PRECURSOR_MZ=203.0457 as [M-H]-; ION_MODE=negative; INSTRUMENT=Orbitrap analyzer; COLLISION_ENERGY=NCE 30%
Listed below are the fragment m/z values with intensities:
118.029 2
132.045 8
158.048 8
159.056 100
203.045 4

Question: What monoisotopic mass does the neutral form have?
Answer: 204.0535
Question: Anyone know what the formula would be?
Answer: C10H8N2O3
Question: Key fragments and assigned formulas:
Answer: 159.056 C9H7N2O-, 158.048 C9H6N2O-
Question: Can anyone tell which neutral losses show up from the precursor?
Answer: CO2 (carbon dioxide) to 159.056
Question: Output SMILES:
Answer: c1(O)ccc(-n2ccnc2)cc1C(=O)O
